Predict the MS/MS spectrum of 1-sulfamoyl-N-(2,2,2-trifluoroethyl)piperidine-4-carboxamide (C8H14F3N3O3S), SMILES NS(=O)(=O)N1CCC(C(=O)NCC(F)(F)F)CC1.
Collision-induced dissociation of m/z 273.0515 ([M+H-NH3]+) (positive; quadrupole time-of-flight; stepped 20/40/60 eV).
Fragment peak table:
mz	273.0527	247.0485	245.0573	209.0904	191.0095	146.0269	84.0808	82.0655	80.0505	67.0419
intensity	64	2	100	8	3	5	15	76	6	5
annotation	C8H12F3N2O3S+	-	C7H12F3N2O2S+	C8H12F3N2O+	-	C5H8NO2S+	C5H10N+	C5H8N+	-	C4H5N+
